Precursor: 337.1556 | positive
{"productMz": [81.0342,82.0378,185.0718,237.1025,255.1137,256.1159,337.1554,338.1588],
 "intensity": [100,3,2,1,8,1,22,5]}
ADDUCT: [M+H]+
FORMULA: C20H20N2O3
FRAGMENTS: 255.1137 C15H15N2O2+, 81.0342 C5H5O+
GROUPS: amide, benzene ring, pyridine, furan
SMILES: O=C(c1nccc2ccccc12)N(Cc1ccco1)CC1CCCO1
INSTRUMENT: Bruker timsTOF Pro 2
COLLISION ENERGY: 20 eV
CCS: 176.0
